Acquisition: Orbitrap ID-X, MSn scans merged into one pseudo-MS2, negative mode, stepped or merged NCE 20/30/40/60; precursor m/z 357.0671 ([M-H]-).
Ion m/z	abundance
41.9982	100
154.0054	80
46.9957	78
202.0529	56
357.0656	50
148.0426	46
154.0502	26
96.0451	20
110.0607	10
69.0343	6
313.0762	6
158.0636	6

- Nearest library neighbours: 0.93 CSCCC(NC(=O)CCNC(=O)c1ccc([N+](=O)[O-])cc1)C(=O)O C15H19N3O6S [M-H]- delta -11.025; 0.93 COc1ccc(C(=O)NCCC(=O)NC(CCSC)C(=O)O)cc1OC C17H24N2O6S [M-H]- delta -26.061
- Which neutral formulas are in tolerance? C12H21F2N2O2PS2 (-1.8 ppm), C10H17Cl2F5N4 (-1.9 ppm), C14H19N2O5PS (-2.4 ppm), C15H19ClN2O4S (-2.9 ppm), C13H13ClF2N6O2 (-3.6 ppm); 67 CHNOPSFCl formulas within 5 ppm
- Predicted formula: C15H19ClN2O4S
- Identify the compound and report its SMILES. CSCCC(NC(=O)CCNC(=O)c1ccc(Cl)cc1)C(=O)O
